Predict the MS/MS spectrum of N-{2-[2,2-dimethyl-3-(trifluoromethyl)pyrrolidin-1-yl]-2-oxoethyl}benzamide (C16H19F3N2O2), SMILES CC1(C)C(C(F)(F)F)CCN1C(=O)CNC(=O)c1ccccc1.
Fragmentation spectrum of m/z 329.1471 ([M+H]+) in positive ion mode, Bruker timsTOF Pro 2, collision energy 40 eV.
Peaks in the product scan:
# M/Z, Relative intensity
77.039, 15
105.034, 100
128.088, 13
131.067, 2
134.061, 3
148.094, 7
168.100, 22
180.100, 3
